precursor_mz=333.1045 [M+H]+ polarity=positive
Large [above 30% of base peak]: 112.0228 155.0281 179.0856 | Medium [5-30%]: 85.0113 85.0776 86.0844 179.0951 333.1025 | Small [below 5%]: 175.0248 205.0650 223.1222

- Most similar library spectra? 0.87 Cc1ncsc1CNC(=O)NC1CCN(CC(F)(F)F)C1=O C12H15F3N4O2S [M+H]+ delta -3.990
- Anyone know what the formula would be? C12H20N4O3S2
- Exercise: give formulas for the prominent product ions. 179.0856 C6H15N2O2S+; 155.0281 C6H7N2OS+; 112.0228 C5H6NS+; 86.0844 C4H10N2+; 85.0776 C4H9N2+
- DBE: 5
- Candidate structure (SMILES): CCS(=O)(=O)N1CCN(C(=O)NCc2nc(C)cs2)CC1
- MS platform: Bruker timsTOF Pro 2
- CE: stepped 20/40/60 eV
- Collision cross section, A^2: 163.9
